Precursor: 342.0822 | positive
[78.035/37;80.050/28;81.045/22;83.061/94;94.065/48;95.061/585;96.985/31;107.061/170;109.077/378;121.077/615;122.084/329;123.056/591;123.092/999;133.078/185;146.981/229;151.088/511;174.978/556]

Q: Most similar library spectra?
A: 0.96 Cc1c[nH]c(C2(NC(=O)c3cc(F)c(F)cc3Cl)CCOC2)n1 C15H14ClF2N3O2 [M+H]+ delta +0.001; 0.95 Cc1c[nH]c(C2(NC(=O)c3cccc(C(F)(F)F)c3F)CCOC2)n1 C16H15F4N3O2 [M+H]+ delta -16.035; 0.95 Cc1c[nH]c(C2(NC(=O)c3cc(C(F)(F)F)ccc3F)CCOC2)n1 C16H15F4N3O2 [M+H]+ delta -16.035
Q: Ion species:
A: [M+H]+
Q: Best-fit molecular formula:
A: C15H14ClF2N3O2
Q: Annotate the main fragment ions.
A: 146.981 C6H2ClF2+; 122.084 C7H10N2+; 83.061 C4H7N2+
Q: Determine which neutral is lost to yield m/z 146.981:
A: C9H13N3O2
Q: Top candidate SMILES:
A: Cc1c[nH]c(C2(NC(=O)c3cc(F)c(Cl)cc3F)CCOC2)n1
Q: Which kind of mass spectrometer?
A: Bruker timsTOF Pro 2
Q: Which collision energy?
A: 60 eV
Q: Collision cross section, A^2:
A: 175.9
